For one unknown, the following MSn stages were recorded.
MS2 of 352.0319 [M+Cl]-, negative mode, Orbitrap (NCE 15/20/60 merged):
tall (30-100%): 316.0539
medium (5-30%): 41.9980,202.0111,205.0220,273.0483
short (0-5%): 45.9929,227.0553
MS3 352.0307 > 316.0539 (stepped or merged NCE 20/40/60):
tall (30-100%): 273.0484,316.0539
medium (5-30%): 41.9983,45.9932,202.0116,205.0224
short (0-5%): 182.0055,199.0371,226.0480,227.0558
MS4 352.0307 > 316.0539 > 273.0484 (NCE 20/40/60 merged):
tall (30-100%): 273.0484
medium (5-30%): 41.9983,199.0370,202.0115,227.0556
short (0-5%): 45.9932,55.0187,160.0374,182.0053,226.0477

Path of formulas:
C12H10ClF3N3O4- -(ClH)-> C12H9F3N3O4- -(CHNO)-> C11H8F3N2O3-
1. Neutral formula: C12H10F3N3O4
2. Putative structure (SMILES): CC1(C)NC(=O)N(c2ccc([N+](=O)[O-])c(C(F)(F)F)c2)C1=O
3. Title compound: nilutamide
